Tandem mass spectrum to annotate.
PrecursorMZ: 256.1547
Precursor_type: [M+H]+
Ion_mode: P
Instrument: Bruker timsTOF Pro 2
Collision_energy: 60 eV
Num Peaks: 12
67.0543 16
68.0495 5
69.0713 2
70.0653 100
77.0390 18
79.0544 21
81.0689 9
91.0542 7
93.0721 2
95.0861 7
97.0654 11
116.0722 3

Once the [M+H]+ adduct is accounted for, M = 256.1547 - 1.0073 = 255.1474 Da.
Candidate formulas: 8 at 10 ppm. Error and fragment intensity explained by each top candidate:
C13H21NO4 +1.4 ppm, 99%
C14H17N5 -3.8 ppm, 97%
C11H18FN5O -8.3 ppm, 98%
C11H18FN5O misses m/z 116.0722; C13H21NO4 gets it as C5H10NO2+.
Formula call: C13H21NO4 | +1.4 ppm | RDBE 4
Assign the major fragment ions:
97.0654 C6H9O+, loss of C7H13NO3
95.0861 C7H11+, loss of C6H11NO4
81.0689 C6H9+, loss of C7H13NO4
79.0544 C6H7+, loss of C7H15NO4
77.0390 C6H5+, loss of C7H17NO4
70.0653 C4H8N+, loss of C9H14O4; pyrrolinium (proline/pyrrolidine immonium)
67.0543 C5H7+, loss of C8H15NO4
Record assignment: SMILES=O=C(O)C1CCCN1C(=O)CCC1CCCOC1; formula=C13H21NO4
